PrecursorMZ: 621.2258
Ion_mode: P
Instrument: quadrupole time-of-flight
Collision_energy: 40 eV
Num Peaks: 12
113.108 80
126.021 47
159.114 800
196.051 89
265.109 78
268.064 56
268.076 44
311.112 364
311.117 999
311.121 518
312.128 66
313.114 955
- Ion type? [2M+H]+
- Chemical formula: C15H19ClN2O3
- What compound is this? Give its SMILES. CC(C(=O)O)N1CCN(C(=O)Cc2ccccc2Cl)CC1
